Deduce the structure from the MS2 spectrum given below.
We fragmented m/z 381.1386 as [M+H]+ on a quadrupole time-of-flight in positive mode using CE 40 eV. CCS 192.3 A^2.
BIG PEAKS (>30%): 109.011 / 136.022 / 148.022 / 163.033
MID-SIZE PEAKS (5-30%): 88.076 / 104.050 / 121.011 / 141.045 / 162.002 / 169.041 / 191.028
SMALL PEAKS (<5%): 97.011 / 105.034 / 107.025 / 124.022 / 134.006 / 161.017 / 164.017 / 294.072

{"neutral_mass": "380.1307", "precursor_ion": "C20H21N4O2S+", "fragments": "163.033 C8H7N2S+; 148.022 C8H6NS+; 141.045 C9H5N2+; 136.022 C7H6NS+; 109.011 C6H5S+", "formula": "C20H20N4O2S", "groups": "tertiary amine, aniline nitrogen, nitrile, benzene ring, morpholine, thiophene", "smiles": "O1CCN(C(CNc2oc(-c3ccccc3)nc2C#N)c2cccs2)CC1", "name": "5-{[2-(morpholin-4-yl)-2-(thiophen-2-yl)ethyl]amino}-2-phenyl-1,3-oxazole-4-carbonitrile"}
